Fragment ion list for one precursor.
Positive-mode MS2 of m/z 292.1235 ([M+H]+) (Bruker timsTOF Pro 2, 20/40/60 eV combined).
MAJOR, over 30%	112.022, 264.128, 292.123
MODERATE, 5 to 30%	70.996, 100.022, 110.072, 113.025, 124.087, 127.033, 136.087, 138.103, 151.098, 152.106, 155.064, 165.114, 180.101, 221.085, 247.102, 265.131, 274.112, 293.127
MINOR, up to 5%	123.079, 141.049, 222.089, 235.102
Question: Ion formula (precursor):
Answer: C13H18N5OS+
Question: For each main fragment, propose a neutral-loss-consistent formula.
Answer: 264.128 C12H18N5S+; 247.102 C12H15N4S+; 180.101 C8H12N4O+; 165.114 C8H13N4+; 155.064 C7H11N2S+; 138.103 C7H12N3+; 124.087 C6H10N3+; 112.022 C5H6NS+
Question: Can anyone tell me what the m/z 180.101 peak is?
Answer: C8H12N4O+
Question: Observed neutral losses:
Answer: CO (carbon monoxide) to 264.128, CH3NO (formamide (or NH3 + CO)) to 247.102
Question: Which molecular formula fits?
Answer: C13H17N5OS
Question: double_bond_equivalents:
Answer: 8
Question: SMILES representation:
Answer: Cc1nc(CN2CCN(c3cnn(C)c3)C(=O)C2)cs1
